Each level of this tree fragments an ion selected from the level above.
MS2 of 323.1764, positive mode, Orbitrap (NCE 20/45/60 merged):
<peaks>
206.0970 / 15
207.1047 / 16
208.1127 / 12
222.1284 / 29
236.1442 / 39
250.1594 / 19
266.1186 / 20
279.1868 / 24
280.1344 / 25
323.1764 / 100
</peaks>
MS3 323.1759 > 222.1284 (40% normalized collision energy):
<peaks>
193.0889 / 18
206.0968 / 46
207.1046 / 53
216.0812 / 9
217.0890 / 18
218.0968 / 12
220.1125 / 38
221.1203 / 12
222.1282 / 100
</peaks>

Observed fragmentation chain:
C20H23N2O2+ -(C4H7NO2)-> C16H16N+
1. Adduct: [M+H]+
2. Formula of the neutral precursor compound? C20H22N2O2
3. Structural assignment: CCC12C=C(C(=O)O)n3c4c(c5ccccc53)CCN(CCC1)C42
4. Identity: Apovincaminic acid
